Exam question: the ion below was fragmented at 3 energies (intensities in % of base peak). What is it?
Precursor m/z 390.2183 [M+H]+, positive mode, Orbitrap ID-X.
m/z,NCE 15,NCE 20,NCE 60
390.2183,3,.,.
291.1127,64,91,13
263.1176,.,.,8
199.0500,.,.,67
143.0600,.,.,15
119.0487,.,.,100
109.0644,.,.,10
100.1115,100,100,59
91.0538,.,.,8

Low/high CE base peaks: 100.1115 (C6H14N+) / 119.0487 (C8H7O+).
Major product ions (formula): 291.1127 C18H15N2O2+; 199.0500 C11H7N2O2+; 143.0600 C9H7N2+; 119.0487 C8H7O+; 109.0644 C7H9O+; 100.1115 C6H14N+. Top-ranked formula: C24H27N3O2. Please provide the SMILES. c12cc(C)ccc1[nH]c(C(=O)N1CCC(C)CC1)c2NC(=O)c1cccc(C)c1.
